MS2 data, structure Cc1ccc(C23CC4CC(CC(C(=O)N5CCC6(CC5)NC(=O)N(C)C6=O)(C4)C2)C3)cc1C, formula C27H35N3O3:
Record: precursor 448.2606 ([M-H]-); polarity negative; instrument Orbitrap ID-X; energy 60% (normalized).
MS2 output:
138.0430, 100 [C6H6N2O2-] / 308.2020, 81 [C21H26NO-] / 41.9980, 67 [CNO-] / 125.0351, 48 [C5H5N2O2-] / 282.1863, 41 [C19H24NO-] / 336.1973, 37 / 281.1911, 27 [C20H25O-] / 96.0450, 22 [C5H6NO-] / 113.0352, 18 [C4H5N2O2-] / 139.0509, 12 [C6H7N2O2-] / 391.2397, 6 [C25H31N2O2-] / 103.0297, 6 / 296.2019, 6 [C20H26NO-] / 348.2334, 5 [C24H30NO-] / 123.0194, 5 [C5H3N2O2-] / 108.0449, 5 [C6H6NO-] / 181.0849, 5 [C8H11N3O2-] / 310.2177, 5 [C21H28NO-] / 82.0294, 5 [C4H4NO-] / 448.2619, 4 [C27H34N3O3-]
